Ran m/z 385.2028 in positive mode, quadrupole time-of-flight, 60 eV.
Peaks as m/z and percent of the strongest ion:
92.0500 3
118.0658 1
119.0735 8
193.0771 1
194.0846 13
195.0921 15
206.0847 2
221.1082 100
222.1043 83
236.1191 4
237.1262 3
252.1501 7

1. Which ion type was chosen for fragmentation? [M+H]+
2. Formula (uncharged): C24H24N4O
3. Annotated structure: CC(c1ccc(-n2cnc3ccccc32)cc1)N(C)C(=O)NCc1ccccc1
